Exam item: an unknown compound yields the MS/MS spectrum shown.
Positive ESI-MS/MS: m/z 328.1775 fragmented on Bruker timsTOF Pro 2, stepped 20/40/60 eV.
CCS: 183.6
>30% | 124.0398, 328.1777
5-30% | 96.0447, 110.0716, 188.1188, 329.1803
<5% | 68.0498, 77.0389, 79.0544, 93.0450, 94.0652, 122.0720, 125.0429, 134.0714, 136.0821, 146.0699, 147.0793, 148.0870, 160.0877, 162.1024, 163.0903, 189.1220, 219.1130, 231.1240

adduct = [M+H]+
formula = C17H21N5O2
smiles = CCc1nc(C(=O)N2CC3CCC(C2)N3c2cc(C)ncn2)co1
